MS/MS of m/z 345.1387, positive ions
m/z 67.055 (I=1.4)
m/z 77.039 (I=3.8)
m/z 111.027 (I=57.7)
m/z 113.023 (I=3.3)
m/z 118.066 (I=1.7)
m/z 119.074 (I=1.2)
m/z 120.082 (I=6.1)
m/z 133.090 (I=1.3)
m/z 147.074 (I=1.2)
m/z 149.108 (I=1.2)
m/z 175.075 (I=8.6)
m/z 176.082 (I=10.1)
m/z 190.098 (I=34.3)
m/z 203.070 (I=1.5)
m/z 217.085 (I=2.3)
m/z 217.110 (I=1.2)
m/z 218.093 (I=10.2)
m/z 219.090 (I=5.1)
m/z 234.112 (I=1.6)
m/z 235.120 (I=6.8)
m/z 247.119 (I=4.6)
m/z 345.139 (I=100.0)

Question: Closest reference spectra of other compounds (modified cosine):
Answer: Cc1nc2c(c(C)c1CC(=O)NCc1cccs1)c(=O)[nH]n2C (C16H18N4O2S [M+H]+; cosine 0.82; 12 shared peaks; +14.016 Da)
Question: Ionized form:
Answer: [M+H]+
Question: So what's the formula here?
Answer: C17H20N4O2S
Question: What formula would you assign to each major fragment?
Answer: 235.120 C11H15N4O2+, 218.093 C11H12N3O2+, 190.098 C10H12N3O+, 176.082 C9H10N3O+, 111.027 C6H7S+
Question: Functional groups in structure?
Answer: amide; pyridine; thiophene; pyrazole
Question: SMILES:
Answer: c12nc(C)c(CC(=O)NCc3sccc3C)c(C)c1c(=O)[nH]n2C
Question: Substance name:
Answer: N-[(3-methylthiophen-2-yl)methyl]-2-{1,4,6-trimethyl-3-oxo-1H,2H,3H-pyrazolo[3,4-b]pyridin-5-yl}acetamide
Question: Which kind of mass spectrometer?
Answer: Bruker timsTOF Pro 2
Question: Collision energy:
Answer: stepped 20/40/60 eV
Question: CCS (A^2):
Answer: 186.8
